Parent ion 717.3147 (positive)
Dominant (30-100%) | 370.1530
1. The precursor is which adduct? [2M+Na]+
2. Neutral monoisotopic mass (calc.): 347.1634
3. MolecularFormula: C21H21N3O2
4. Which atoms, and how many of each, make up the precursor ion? C42H42N6NaO4+
5. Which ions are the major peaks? 370.1530 C21H21N3NaO2+
6. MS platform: Bruker timsTOF Pro 2
7. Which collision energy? 20 eV
8. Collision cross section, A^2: 267.8
